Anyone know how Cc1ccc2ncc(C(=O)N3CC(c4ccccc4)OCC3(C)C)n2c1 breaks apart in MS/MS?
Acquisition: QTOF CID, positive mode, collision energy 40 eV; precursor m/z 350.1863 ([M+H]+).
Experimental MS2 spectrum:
92.050=0.030 C6H6N+
128.050=0.044 C9H6N+
132.069=0.216 C8H8N2+
133.077=0.269 C8H9N2+
158.072=0.051 C9H8N3+
159.056=0.119 C9H7N2O+
159.080=0.047 C11H11O+
187.075=0.143 C12H11O2+
222.116=0.061
235.122=0.028
251.118=0.060
278.129=1.000 C17H16N3O+
294.124=0.118 C17H16N3O2+
350.187=0.406 C21H24N3O2+
Collision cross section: 184.8
